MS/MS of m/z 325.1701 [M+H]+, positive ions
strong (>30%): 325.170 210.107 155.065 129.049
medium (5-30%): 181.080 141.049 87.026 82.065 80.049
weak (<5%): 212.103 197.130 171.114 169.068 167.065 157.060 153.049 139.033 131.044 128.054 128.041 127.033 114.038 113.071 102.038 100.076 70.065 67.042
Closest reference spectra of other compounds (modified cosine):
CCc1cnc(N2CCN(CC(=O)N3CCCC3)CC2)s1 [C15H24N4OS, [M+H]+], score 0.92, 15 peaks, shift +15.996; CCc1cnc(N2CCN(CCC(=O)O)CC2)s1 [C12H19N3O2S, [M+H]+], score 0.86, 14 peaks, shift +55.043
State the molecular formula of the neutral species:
C15H24N4O2S
Which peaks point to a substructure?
100.076 = methylene-morpholinium
Any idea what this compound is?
2-[4-(4,5-dimethyl-1,3-thiazol-2-yl)piperazin-1-yl]-1-(morpholin-4-yl)ethan-1-one
Give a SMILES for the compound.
C1CN(C(=O)CN2CCN(c3nc(C)c(C)s3)CC2)CCO1
MS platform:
Bruker timsTOF Pro 2
Which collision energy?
20/40/60 eV combined
CCS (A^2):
178.3
